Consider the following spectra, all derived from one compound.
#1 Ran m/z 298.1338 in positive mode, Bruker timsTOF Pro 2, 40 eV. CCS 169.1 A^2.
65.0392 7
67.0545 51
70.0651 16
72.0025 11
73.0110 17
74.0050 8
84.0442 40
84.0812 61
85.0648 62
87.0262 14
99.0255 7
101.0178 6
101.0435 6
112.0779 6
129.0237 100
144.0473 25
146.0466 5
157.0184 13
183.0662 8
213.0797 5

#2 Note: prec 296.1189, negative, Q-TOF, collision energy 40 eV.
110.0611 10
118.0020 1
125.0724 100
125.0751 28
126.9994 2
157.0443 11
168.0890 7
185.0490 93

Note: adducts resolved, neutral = 297.1265 from 298.1338 as [M+H]+; 297.1262 from 296.1189 as [M-H]-.
Write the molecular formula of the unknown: C12H19N5O2S. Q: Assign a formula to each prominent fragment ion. from the [M-H]- precursor, 185.0490 C6H9N4OS-, 110.0611 C6H8NO-. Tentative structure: C=CCNC(=O)C(C)Sc1nnnn1C1CCOCC1.
